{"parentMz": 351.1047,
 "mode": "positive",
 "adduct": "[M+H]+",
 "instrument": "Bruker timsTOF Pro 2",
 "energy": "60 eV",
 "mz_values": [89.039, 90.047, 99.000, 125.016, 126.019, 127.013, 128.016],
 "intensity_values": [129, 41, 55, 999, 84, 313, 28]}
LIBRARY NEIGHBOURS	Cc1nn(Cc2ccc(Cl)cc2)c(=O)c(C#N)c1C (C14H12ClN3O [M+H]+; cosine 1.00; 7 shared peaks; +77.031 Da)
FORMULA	C16H19ClN4OS
SMILES	C1CC(NC(=O)c2snnc2C)CCN1Cc1ccc(Cl)cc1
